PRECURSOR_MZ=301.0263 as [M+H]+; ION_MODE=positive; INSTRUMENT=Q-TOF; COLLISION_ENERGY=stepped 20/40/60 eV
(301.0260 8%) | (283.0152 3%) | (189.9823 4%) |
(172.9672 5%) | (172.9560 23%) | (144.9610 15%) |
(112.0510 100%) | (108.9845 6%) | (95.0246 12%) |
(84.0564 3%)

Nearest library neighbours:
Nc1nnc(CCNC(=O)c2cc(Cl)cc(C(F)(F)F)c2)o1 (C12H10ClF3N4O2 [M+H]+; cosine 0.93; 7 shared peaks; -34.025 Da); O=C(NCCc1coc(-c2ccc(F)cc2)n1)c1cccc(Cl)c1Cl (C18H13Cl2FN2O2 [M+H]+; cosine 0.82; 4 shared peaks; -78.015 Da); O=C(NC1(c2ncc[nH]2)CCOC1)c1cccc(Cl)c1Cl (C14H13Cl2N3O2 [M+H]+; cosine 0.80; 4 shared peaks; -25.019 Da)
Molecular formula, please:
C11H10Cl2N4O2
Write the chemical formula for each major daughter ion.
189.9823 C7H6Cl2NO+, 172.9560 C7H3Cl2O+, 144.9610 C6H3Cl2+, 112.0510 C4H6N3O+, 108.9845 C6H2Cl+, 95.0246 C4H3N2O+, 84.0564 C3H6N3+
Moieties:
amide, benzene ring, aryl chloride
Identify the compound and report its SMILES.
Nc1nnc(CCNC(=O)c2cc(Cl)ccc2Cl)o1
